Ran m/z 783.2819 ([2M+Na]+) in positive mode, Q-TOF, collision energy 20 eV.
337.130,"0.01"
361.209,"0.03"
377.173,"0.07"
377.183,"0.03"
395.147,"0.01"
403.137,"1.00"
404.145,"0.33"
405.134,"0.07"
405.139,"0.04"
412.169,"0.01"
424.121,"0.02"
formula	C18H22F2N4OS
fragments	403.137 C18H22F2N4NaOS+
